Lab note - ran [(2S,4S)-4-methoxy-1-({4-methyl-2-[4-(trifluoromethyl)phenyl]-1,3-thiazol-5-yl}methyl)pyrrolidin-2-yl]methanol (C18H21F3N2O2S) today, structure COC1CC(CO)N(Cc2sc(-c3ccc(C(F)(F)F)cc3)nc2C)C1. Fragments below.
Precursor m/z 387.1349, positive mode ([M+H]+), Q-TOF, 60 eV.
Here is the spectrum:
[85.0113,774]
[172.0375,189]
[188.9985,81]
[256.0408,999]
Collision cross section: 192.9
